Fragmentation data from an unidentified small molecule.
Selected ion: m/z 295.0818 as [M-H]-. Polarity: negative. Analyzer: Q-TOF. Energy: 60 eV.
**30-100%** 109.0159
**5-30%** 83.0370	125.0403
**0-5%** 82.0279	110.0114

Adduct [M-H]- -> M = 295.0818 + 1.0073 = 296.0891 Da
44 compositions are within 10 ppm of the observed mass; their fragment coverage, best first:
C13H11F3N4O +2.0 ppm, 100%
C11H8N10O +2.8 ppm, 100%
C11H16N6S2 +4.4 ppm, 100%
C15H12N4O3 -6.3 ppm, 100%
Fragment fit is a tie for C13H11F3N4O and C11H8N10O. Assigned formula C13H11F3N4O (+2.0 ppm, RDBE 9).
Explained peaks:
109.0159 C3HN4O-, loss of C10H9F3
83.0370 C2H3N4-, loss of C11H7F3O
82.0279 C4H4NO-, loss of C9H6F3N3
The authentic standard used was N-(4H-1,2,4-triazol-3-yl)-1-[3-(trifluoromethyl)phenyl]cyclopropane-1-carboxamide, C13H11F3N4O, SMILES O=C(Nc1nnc[nH]1)C1(c2cccc(C(F)(F)F)c2)CC1.
Some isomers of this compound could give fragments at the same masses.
